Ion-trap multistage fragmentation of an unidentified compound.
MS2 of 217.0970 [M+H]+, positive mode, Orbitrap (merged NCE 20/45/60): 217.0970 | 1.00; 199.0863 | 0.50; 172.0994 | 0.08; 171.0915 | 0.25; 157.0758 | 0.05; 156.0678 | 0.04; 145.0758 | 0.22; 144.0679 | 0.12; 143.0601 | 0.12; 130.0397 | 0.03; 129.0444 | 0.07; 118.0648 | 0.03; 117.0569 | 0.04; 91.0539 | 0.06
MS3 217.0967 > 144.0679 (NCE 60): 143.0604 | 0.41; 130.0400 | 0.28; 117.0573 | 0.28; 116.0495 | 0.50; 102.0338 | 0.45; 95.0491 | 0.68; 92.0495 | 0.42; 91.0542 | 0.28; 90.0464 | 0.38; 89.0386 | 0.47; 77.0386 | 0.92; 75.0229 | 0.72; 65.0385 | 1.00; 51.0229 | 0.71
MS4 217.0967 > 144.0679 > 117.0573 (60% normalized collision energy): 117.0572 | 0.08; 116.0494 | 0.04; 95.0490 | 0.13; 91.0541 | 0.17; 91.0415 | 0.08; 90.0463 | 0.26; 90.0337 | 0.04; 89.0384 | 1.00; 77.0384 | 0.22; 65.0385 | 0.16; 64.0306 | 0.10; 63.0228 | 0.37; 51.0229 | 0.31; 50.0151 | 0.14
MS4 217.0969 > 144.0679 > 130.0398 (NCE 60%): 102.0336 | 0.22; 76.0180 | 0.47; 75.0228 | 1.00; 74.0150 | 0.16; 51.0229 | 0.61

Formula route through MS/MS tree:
C12H13N2O2+ -(C3H5O2)-> C9H8N2+ -(CHN)-> C8H7N+
{"formula": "C12H12N2O2", "smiles": "c1ccc2nc(CC(C)C(=O)O)cnc2c1"}
